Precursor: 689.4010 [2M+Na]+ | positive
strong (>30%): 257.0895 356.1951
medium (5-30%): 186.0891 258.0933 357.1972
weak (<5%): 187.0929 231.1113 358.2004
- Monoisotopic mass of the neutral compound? 333.2052
- Elemental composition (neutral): C18H27N3O3
- Precursor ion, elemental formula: C36H54N6NaO6+
- Output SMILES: CCOc1ccccc1NC(C)C(=O)NC(=O)NC1CCCCC1
- Which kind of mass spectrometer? Bruker timsTOF Pro 2
- Collision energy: stepped 20/40/60 eV
- CCS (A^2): 285.1
